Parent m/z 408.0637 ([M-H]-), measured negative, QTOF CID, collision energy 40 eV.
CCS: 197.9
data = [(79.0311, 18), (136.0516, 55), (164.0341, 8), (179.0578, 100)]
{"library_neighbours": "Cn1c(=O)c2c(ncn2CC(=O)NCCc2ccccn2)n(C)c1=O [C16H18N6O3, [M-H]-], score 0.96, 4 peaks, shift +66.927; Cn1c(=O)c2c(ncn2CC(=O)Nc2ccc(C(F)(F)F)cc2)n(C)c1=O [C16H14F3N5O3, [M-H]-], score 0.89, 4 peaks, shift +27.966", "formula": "C17H17Cl2N5O3", "fragments": "179.0578 C7H7N4O2-", "smiles": "CC(NC(=O)Cn1cnc2c1c(=O)n(C)c(=O)n2C)c1ccc(Cl)cc1Cl", "name": "N-[1-(2,4-dichlorophenyl)ethyl]-2-(1,3-dimethyl-2,6-dioxo-2,3,6,7-tetrahydro-1H-purin-7-yl)acetamide"}
